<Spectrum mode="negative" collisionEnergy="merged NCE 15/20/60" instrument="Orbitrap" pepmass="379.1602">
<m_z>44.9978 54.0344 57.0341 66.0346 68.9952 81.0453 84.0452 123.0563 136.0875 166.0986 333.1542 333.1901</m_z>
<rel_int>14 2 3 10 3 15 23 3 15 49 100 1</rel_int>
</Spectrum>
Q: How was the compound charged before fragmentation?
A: [M+HCOO]-
Q: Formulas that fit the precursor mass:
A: C14H21F3N4O2 (+1.0 ppm), C17H23FN4S (-2.2 ppm), C15H26O8 (-2.3 ppm); 18 CHNOPSFCl formulas within 5 ppm
Q: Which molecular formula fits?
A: C14H21F3N4O2
Q: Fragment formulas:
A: 333.1542 C14H20F3N4O2-, 166.0986 C8H12N3O-, 136.0875 C7H10N3-, 123.0563 C6H7N2O-, 84.0452 C4H6NO-, 81.0453 C4H5N2-, 66.0346 C4H4N-
Q: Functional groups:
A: urea; morpholine; pyrazole; trifluoromethyl
Q: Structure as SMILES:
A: CC(C)C(NC(=O)N1CCOC(c2ccnn2C)C1)C(F)(F)F
